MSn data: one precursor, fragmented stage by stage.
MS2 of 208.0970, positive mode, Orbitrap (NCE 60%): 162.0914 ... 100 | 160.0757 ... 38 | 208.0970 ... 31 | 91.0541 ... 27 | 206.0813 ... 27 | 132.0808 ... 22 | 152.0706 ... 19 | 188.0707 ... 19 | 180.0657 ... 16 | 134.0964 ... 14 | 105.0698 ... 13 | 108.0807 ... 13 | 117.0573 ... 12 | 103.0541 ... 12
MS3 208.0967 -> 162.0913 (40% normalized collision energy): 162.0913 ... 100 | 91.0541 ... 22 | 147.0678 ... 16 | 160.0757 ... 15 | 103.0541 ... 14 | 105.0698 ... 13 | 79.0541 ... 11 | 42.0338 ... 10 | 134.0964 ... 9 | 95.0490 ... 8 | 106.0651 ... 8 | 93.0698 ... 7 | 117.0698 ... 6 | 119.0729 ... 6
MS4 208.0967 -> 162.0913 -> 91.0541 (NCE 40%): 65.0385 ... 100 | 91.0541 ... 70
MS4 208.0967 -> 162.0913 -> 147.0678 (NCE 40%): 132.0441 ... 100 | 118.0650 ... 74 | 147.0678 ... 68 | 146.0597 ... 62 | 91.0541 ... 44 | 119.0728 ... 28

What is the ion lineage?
C11H14NO3+ -(CH2O2)-> C10H12NO+ -(CH3)-> C9H9NO+
ADDUCT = [M+H]+
FORMULA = C11H13NO3
SMILES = c1(C(=O)O)cn(C)c(=O)c2c1CCCC2
NAME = 2-methyl-1-oxo-1,2,5,6,7,8-hexahydroisoquinoline-4-carboxylic acid
